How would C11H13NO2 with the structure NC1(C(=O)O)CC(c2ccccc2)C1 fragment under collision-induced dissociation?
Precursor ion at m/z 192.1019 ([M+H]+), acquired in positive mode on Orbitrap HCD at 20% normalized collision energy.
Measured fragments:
42.0337 : 64 (C2H4N+), 96.0440 : 25 (C5H6NO+), 105.0695 : 21 (C8H9+), 129.0695 : 660 (C10H9+), 131.0852 : 26 (C10H11+), 146.0961 : 999 (C10H12N+), 147.0801 : 24 (C10H11O+), 157.0645 : 124 (C11H9O+), 174.0911 : 64 (C11H12NO+), 175.0752 : 65 (C11H11O2+), 192.1016 : 37 (C11H14NO2+)
